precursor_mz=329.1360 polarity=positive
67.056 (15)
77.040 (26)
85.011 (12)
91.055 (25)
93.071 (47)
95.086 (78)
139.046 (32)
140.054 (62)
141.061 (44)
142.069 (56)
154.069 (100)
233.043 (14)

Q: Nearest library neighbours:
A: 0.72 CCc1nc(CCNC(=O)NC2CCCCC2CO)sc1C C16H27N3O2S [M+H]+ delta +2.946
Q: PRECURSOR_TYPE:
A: [M+H]+
Q: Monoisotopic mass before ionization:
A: 328.1279
Q: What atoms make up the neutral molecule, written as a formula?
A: C15H24N2O2S2
Q: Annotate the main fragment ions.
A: 154.069 C8H12NS+, 142.069 C7H12NS+, 141.061 C7H11NS+, 140.054 C7H10NS+, 139.046 C7H9NS+, 95.086 C7H11+, 93.071 C7H9+, 67.056 C5H7+
Q: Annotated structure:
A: CC(C)c1nc(CCNS(=O)(=O)CC2CC3(CC3)C2)cs1
Q: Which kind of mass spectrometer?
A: Bruker timsTOF Pro 2
Q: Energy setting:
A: 40 eV
Q: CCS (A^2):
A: 178.8
